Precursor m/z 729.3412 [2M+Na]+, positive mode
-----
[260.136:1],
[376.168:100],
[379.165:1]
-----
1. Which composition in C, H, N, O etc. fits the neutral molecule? C17H27N3O3S
2. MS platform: Bruker timsTOF Pro 2
3. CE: 20/40/60 eV combined
4. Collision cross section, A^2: 277.9
